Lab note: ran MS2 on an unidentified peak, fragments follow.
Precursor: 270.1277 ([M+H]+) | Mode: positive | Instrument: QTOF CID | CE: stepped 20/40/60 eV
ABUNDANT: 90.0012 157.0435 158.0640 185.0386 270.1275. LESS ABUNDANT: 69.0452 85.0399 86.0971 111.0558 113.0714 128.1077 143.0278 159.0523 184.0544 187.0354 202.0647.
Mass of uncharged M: 269.1198. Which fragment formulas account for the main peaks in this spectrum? 185.0386 C7H9N2O2S+, 158.0640 C7H12NOS+, 157.0435 C6H9N2OS+, 113.0714 C5H9N2O+, 90.0012 C2H4NOS+. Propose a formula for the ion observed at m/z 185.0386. C7H9N2O2S+. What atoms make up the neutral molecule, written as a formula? C12H19N3O2S. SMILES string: Cc1noc(C(C)SCC(=O)NC2CCCC2)n1.
